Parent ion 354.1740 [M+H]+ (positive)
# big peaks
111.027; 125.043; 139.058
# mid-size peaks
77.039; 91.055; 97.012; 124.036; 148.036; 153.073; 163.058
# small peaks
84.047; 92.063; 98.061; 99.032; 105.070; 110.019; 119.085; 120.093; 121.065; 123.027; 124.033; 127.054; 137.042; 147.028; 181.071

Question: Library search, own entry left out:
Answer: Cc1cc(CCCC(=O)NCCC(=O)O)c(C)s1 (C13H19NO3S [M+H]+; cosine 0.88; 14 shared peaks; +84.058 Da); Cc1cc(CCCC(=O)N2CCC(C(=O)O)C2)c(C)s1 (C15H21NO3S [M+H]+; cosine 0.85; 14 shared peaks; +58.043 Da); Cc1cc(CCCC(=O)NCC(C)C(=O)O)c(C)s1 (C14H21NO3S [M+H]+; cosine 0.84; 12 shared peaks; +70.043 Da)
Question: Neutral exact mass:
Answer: 353.1661
Question: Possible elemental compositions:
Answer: C18H27NO4S (+1.8 ppm), C16H24FN5OS (-5.2 ppm), C15H31NO4S2 (-7.7 ppm), C18H24FNO5 (+8.1 ppm), C14H29FN3O2PS (-9.9 ppm); 44 CHNOPSFCl formulas within 10 ppm
Question: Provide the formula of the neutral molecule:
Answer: C18H27NO4S
Question: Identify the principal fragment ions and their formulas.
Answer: 163.058 C10H11S+; 148.036 C9H8S+; 139.058 C8H11S+; 125.043 C7H9S+; 111.027 C6H7S+
Question: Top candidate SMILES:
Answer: O=C(O)CCN(C(=O)CCCc1cc(C)sc1C)C1CCOCC1
Question: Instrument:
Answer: Bruker timsTOF Pro 2
Question: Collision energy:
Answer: 60 eV
Question: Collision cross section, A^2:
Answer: 177.6
